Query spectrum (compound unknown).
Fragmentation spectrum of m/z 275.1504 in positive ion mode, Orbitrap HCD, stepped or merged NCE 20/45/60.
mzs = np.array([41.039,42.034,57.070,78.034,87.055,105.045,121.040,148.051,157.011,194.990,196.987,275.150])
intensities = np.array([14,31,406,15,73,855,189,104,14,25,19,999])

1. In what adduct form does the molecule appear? [M+H]+
2. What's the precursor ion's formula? C14H19N4O2+
3. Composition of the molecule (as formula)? C14H18N4O2
4. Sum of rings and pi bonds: 8
5. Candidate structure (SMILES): CC(NC(=O)C(C)(C)C)c1nc(-c2ccncc2)no1
